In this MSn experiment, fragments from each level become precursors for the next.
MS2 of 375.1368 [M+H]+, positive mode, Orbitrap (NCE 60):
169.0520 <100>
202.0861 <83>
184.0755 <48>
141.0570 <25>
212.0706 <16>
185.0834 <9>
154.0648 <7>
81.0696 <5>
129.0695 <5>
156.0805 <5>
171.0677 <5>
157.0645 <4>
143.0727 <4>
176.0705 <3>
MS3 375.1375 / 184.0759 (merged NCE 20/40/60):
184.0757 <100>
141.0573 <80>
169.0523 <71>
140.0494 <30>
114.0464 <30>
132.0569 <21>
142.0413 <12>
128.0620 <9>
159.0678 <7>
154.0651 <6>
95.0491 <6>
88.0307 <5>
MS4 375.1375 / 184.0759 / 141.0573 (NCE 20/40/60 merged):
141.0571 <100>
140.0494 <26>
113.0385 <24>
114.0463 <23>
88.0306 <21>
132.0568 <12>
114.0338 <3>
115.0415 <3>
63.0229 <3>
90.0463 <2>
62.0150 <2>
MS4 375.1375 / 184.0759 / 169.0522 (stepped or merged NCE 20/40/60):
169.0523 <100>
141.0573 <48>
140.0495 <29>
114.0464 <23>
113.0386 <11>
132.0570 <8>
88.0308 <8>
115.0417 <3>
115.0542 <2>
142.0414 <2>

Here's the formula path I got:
C19H23N2O4S+, minus C7H13NO3S gives C12H10NO+, minus C2H3O gives C10H7N+
C19H23N2O4S+, minus C7H13NO3S gives C12H10NO+, minus CH3 gives C11H7NO+
{"formula": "C19H22N2O4S", "smiles": "COc1ccc(-c2cncc(C(=O)NCC3CCS(=O)(=O)CC3)c2)cc1"}
